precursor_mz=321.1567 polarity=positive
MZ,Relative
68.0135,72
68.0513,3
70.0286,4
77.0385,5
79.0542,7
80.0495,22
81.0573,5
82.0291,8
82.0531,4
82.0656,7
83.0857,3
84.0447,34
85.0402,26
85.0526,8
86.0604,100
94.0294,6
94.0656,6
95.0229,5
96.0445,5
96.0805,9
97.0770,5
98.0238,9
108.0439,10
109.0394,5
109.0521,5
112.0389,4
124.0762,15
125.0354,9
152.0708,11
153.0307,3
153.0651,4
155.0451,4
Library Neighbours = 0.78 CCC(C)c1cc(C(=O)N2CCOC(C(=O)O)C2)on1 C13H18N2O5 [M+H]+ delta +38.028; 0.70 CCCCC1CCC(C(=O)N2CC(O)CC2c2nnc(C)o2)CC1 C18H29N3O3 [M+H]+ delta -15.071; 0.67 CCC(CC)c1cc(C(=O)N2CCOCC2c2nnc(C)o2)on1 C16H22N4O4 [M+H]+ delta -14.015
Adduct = [M+H]+
Neutral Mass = 320.1485
Formula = C15H20N4O4
Fragments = 86.0604 C4H8NO+, 85.0402 C3H5N2O+, 84.0447 C4H6NO+, 80.0495 C5H6N+, 68.0135 C3H2NO+
Smiles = CCC(C)c1cc(C(=O)N2CCOCC2c2nnc(C)o2)on1
Instrument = Bruker timsTOF Pro 2
Collision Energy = 60 eV
Ccs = 179.6
